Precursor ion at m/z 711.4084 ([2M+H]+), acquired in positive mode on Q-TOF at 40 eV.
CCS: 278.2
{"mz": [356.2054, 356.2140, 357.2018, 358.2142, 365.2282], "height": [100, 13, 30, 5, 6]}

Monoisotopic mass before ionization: 355.2008
What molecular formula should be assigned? C19H25N5O2
What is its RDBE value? 10
